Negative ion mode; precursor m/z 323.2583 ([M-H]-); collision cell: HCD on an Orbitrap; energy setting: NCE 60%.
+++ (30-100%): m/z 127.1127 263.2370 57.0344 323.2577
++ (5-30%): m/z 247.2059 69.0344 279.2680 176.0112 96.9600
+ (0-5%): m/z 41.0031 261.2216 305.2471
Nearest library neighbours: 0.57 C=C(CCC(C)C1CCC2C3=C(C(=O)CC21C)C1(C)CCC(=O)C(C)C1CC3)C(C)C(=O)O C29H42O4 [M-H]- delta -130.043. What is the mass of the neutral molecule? 324.2664. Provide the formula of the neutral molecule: C20H36O3. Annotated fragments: 263.2370 C18H31O-; 247.2059 C17H27O-; 127.1127 C8H15O-; 69.0344 C4H5O-; 57.0344 C3H5O-. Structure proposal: CC1(O)CCC2C(C)(C)CCCC2(C)C1CCC(C)CC(=O)O. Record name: Labdanolic acid.
